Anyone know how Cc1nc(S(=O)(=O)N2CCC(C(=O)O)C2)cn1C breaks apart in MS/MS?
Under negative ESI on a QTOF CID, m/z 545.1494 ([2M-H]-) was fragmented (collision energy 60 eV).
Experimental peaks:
122.072 4
159.024 5
174.034 62
186.034 2
228.081 100
272.071 25
